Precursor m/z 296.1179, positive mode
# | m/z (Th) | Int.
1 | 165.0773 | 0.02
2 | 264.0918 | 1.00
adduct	[M+H]+
candidate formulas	C12H17N5O2S (+1.1 ppm), C11H19ClFN3O3 (+2.5 ppm), C10H19FN3O4P (+3.1 ppm), C7H18ClN9S (+4.0 ppm), C9H15F2N5O4 (+4.8 ppm); 15 CHNOPSFCl formulas within 5 ppm
formula	C12H17N5O2S
smiles	COC(C)(C)c1nsc(NCc2nc(C)cc(=O)[nH]2)n1
instrument	Orbitrap ID-X
collision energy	15% (normalized)
